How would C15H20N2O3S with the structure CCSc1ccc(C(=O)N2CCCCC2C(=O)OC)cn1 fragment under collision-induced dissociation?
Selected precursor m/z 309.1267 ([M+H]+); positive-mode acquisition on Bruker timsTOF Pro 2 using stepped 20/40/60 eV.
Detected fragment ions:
large, 30-100%: 309.1284
medium, 5-30%: 168.0491; 166.0333; 142.0874; 140.0175; 138.0019; 110.0070
small, 0-5%: 281.0966; 84.0817; 82.0659
